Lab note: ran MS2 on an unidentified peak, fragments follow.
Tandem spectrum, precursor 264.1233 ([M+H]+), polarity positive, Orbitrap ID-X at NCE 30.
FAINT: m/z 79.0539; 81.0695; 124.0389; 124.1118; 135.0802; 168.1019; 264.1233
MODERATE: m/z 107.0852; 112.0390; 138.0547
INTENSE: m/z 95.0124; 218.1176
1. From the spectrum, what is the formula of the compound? C14H17NO4
2. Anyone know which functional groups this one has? carboxylic acid; amide; pyrrolidine; furan
3. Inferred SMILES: C1CCCC2C1CC(C(=O)O)N2C(=O)c1ccco1
